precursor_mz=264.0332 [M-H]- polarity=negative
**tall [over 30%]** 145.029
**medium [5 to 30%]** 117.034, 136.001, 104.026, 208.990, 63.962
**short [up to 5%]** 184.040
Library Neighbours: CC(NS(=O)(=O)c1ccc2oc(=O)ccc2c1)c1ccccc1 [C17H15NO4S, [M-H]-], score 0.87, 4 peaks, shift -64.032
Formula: C12H11NO4S
Precursor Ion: C12H10NO4S-
Fragments: 208.990 C9H5O4S-, 145.029 C9H5O2-, 117.034 C8H5O-
Smiles: C=CCNS(=O)(=O)c1ccc2oc(=O)ccc2c1
Name: 2-oxo-N-(prop-2-en-1-yl)-2H-chromene-6-sulfonamide
Instrument: Bruker timsTOF Pro 2
Collision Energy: 40 eV
Ccs: 163.5
